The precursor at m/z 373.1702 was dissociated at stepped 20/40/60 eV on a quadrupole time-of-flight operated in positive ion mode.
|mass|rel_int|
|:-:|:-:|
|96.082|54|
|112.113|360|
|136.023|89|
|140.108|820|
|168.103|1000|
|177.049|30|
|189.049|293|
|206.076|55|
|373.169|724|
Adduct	[M+H]+
Neutral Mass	372.1620
Precursor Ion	C19H25N4O2S+
Fragments	168.103 C9H14NO2+, 140.108 C8H14NO+, 112.113 C7H14N+
Formula	C19H24N4O2S
Rdbe	10
Groups	amide, lactam, pyridine, thiazole
Smiles	O=C(CN1CCCCCCC1=O)NCCc1nc(-c2ccccn2)cs1
